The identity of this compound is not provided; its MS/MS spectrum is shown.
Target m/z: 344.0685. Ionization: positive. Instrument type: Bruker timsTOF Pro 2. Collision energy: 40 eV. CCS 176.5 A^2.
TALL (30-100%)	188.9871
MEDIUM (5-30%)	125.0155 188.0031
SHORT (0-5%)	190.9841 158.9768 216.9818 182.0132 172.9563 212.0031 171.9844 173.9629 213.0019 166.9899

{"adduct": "[M+H]+", "neutral_mass": "343.0603", "precursor_ion": "C13H16Cl2N5O2+", "fragments": "216.9818 C9H7Cl2O2+, 188.9871 C8H7Cl2O+, 188.0031 C8H8Cl2N+, 158.9768 C7H5Cl2+, 125.0155 C7H6Cl+", "diagnostic_ions": "125.0155 = chlorobenzyl", "formula": "C13H15Cl2N5O2", "rdbe": "8", "groups": "ester; methoxy; tertiary amine; benzene ring; aryl chloride", "smiles": "COC(=O)C(c1ccc(Cl)c(Cl)c1)N(C)Cc1nnn(C)n1"}
